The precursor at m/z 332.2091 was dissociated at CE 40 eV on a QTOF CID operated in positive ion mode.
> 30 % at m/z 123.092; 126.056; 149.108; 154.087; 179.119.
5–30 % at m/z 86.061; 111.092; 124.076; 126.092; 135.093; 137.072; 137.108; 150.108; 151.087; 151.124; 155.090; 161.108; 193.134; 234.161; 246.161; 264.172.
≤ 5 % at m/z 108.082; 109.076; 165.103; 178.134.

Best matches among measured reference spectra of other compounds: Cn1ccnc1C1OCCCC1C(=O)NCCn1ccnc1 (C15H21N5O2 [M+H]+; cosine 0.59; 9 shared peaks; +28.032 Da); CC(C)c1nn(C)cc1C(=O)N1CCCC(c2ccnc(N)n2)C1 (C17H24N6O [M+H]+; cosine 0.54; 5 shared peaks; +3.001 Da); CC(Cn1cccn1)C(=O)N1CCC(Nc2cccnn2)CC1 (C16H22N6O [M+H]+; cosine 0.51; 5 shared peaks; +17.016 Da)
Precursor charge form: [M+H]+
Deduce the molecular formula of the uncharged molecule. C17H25N5O2
Any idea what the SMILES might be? Cc1nn(C)c(C)c1C1OCCC1NC(=O)CCCn1ccnc1
